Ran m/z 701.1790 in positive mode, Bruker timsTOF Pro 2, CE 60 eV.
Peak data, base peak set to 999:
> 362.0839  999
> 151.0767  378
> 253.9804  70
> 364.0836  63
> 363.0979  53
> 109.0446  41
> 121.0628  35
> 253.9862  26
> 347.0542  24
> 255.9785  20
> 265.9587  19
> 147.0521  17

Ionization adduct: [2M+Na]+
Molecular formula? C16H18FNO4S
What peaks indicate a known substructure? 109.0446 = fluorobenzyl
What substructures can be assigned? methoxy; sulfonamide; benzene ring; aryl fluoride
Putative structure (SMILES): COc1ccc(OC)c(CNS(=O)(=O)Cc2ccccc2F)c1
